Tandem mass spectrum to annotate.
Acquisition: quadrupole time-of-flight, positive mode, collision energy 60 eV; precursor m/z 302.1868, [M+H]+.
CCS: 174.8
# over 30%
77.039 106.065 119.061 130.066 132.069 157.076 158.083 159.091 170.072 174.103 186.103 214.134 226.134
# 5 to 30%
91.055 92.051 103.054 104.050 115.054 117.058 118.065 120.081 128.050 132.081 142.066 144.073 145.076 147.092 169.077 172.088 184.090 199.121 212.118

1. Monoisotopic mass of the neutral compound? 301.1790
2. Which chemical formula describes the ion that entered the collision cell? C17H24N3O2+
3. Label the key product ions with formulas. 226.134 C14H16N3+; 214.134 C13H16N3+; 186.103 C11H12N3+; 174.103 C10H12N3+; 159.091 C10H11N2+; 157.076 C10H9N2+; 132.069 C8H8N2+; 77.039 C6H5+
4. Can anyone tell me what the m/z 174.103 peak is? C10H12N3+
5. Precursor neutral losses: C4H8O2 (C4H8O2) to 214.134
6. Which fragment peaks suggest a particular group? 77.039 = phenyl
7. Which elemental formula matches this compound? C17H23N3O2
8. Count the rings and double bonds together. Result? 8
9. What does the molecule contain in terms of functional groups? amide; methoxy; benzene ring; pyrazole
10. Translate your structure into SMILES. COCC(=O)Nc1c(C)c(C(C)(C)C)nn1-c1ccccc1
